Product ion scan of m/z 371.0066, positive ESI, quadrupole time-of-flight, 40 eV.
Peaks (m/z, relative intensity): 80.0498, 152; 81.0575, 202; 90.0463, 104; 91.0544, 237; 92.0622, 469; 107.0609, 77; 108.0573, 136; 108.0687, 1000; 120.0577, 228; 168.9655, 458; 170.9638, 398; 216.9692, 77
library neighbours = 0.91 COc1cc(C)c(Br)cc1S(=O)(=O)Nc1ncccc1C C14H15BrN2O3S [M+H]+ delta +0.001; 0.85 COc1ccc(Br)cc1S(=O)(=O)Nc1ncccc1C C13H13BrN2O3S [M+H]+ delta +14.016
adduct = [M+H]+
formula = C14H15BrN2O3S
fragments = 168.9655 C7H6Br+; 108.0687 C6H8N2+; 92.0622 C7H8+
rdbe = 8
smiles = O(C)c1cc(C)c(Br)cc1S(=O)(=O)Nc1cccc(C)n1
